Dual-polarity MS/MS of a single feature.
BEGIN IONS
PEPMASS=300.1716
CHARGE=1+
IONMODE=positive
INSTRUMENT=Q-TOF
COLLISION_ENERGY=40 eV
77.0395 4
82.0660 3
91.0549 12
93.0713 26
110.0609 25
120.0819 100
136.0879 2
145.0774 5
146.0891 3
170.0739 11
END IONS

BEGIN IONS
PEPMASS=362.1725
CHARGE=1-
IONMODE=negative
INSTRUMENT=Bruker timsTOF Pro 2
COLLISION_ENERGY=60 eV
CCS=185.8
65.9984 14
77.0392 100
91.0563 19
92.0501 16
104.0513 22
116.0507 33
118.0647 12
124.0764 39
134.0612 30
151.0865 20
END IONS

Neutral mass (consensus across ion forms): 317.1749 from 300.1716 as [M+H-H2O]+; 317.1743 from 362.1725 as [M+HCOO]-
Suggest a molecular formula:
C17H23N3O3
Assign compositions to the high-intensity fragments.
from the [M+H-H2O]+ precursor, 145.0774 C9H9N2+; 120.0819 C8H10N+; 110.0609 C6H8NO+; 93.0713 C7H9+; 91.0549 C7H7+
Suggested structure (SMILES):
CCc1noc(CC)c1CNC(=O)NCc1ccccc1CO
